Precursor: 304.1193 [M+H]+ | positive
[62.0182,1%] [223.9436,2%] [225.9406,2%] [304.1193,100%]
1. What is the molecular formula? C17H13N5O
2. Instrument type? Orbitrap ID-X
3. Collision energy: NCE 20
